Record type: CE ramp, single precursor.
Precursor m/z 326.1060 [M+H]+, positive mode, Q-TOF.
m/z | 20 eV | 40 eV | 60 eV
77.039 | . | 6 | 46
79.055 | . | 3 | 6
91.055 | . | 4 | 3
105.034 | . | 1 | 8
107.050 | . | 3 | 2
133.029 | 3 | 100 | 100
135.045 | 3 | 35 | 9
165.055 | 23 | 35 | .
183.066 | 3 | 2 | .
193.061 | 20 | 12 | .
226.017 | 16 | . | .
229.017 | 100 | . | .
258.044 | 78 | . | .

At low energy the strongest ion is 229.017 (C9H9O5S+), but at high energy 133.029 (C8H5O2+) outgrows it.
Fragments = 258.044 C10H12NO5S+; 229.017 C9H9O5S+; 226.017 C9H8NO4S+; 165.055 C9H9O3+; 135.045 C8H7O2+; 133.029 C8H5O2+; 77.039 C6H5+
Formula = C15H19NO5S
Smiles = COCc1cc(C(=O)O)cc(S(=O)(=O)N2CC=C(C)CC2)c1
